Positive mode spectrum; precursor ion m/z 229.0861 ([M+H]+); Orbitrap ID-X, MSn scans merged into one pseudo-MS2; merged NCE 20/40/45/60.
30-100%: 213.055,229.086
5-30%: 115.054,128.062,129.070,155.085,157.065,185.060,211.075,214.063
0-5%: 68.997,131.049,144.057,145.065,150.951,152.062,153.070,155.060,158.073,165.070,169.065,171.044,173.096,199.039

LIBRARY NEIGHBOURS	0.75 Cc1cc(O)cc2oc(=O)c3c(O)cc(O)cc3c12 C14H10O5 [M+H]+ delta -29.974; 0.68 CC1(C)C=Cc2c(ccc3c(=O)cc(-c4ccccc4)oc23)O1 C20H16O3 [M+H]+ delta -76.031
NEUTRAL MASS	228.0786
FORMULA	C14H12O3
FRAGMENTS	214.063 C13H10O3+, 213.055 C13H9O3+, 211.075 C14H11O2+
NEUTRAL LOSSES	CH3 (a methyl radical) to 214.063, H2O (water) to 211.075
NAME	Xanthyletin
SMILES	CC1(C)C=Cc2cc3ccc(=O)oc3cc2O1
REPORTED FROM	Citrus maxima, Zanthoxylum ailanthoides, Pleiospermium alatum, among others
